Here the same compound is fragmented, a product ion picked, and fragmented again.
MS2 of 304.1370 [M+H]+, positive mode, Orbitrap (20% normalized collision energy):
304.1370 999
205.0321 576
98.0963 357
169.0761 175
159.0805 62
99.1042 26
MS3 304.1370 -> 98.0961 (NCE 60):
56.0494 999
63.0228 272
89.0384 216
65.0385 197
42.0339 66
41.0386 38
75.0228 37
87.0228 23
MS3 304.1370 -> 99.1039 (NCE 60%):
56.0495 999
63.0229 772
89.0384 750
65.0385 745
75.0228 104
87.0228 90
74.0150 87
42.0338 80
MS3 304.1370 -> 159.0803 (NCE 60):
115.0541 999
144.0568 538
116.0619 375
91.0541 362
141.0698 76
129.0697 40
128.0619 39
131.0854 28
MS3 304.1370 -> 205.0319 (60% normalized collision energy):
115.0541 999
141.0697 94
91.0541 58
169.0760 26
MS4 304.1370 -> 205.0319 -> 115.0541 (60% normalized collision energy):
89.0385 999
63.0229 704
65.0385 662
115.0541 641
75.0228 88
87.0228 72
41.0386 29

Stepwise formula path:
C17H22NO2S+ -(C11H10O2S)-> C6H12N+
C17H22NO2S+ -(C11H9O2S)-> C6H13N+
C17H22NO2S+ -(C6H13N)-> C11H9O2S+
- Which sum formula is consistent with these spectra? C17H21NO2S
- What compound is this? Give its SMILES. Cc1ccc2cc(S(=O)(=O)N3CCC(C)CC3)ccc2c1
